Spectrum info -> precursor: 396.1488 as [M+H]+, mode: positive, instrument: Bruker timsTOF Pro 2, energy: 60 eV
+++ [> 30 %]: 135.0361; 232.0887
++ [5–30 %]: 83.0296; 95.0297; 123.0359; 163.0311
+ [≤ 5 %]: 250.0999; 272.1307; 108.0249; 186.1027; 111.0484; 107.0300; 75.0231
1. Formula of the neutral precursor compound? C17H22FN5O3S
2. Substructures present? amide, sulfonamide, benzene ring, pyrrolidine, aryl fluoride
3. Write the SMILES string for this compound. CCCc1nc(C(=O)N2CCC(NS(C)(=O)=O)C2)nn1-c1ccccc1F
